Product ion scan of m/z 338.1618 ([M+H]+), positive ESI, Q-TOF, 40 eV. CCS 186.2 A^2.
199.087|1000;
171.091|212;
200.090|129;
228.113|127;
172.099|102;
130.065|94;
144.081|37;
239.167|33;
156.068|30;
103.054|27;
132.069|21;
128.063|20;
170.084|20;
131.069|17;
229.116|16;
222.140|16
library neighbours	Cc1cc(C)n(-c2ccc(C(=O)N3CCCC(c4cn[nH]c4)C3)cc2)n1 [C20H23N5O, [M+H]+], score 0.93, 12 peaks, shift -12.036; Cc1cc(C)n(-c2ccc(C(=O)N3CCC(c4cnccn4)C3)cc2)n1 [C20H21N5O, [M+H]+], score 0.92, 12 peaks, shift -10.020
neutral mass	337.1539
formula	C18H19N5O2
precursor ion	C18H20N5O2+
smiles	Cc1cc(C)n(-c2ccc(C(=O)NCc3nnc(C4CC4)o3)cc2)n1
